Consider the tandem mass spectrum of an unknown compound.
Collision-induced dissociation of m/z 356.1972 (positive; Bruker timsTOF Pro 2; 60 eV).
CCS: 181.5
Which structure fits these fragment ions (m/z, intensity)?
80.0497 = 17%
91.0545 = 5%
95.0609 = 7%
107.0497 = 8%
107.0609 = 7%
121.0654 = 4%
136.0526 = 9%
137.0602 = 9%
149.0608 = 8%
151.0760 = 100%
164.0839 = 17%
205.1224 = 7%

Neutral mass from [M+H]+: 356.1972 - 1.0073 = 355.1899 Da.
Q: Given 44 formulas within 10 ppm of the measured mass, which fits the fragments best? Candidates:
C20H25N3O3 +0.9 ppm, 100%
C13H25N9OS -1.0 ppm, 100%
C17H26FN3O4 -2.3 ppm, 100%
Result: C20H25N3O3 (+0.9 ppm, RDBE 10). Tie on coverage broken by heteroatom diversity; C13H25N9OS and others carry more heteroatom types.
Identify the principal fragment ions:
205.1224 C13H17O2+, loss of C7H9N3O
151.0760 C9H11O2+, loss of C11H15N3O
149.0608 C9H9O2+, loss of C11H17N3O
137.0602 C8H9O2+, loss of C12H17N3O
107.0609 C6H7N2+, loss of C14H19NO3
107.0497 C7H7O+, loss of C13H19N3O2
95.0609 C5H7N2+, loss of C15H19NO3
91.0545 C7H7+, loss of C13H19N3O3
80.0497 C5H6N+, loss of C15H20N2O3
Candidate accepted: COc1ccc(C2(C(=O)N3CCc4[nH]ncc4C3)CCCC2)cc1OC, C20H25N3O3.
